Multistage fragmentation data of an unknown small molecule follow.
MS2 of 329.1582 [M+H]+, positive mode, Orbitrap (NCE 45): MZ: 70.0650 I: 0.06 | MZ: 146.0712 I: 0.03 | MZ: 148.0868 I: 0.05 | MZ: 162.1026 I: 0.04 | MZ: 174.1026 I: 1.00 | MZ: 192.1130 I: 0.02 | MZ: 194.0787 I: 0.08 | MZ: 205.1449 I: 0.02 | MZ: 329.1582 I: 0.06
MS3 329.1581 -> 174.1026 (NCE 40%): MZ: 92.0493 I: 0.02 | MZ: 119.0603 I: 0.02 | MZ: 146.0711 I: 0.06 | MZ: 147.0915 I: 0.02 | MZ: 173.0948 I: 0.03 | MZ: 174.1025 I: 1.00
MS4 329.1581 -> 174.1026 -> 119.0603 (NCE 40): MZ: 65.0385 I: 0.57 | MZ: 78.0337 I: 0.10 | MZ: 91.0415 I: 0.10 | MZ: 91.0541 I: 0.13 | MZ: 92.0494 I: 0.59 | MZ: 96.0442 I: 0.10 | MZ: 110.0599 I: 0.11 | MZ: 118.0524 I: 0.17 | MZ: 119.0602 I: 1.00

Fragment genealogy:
C15H20F3N4O+ -(C5H8F3NO)-> C10H12N3+ -(C3H5N)-> C7H7N2+
Q: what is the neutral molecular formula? C15H19F3N4O
What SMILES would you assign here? CN(C(=O)CCC(F)(F)F)C1CN(c2cc3c(nn2)CCC3)C1
